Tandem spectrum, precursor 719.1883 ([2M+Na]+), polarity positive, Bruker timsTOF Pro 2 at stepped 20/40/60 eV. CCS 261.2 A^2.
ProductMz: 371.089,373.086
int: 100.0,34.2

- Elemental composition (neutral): C16H17ClN4O3
